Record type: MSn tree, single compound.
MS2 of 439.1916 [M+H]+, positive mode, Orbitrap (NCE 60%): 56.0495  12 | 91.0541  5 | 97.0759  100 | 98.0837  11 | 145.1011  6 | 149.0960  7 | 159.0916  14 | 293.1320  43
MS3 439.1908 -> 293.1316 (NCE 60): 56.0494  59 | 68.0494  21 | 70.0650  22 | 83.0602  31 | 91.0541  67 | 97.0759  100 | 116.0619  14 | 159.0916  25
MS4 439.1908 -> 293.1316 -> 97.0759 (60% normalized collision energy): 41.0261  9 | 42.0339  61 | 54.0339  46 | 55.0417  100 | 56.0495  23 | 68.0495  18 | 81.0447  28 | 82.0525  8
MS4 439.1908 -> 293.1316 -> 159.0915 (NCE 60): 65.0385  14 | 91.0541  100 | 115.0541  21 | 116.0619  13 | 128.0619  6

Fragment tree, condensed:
C22H27N6O2S+ -(C7H6N4)-> C15H21N2O2S+ -(C10H12O2S)-> C5H9N2+
Question: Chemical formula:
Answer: C22H26N6O2S
Question: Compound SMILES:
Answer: O=S(=O)(c1ccc2c(c1)CCCC2)N1CCN(Cc2nnnn2-c2ccccc2)CC1
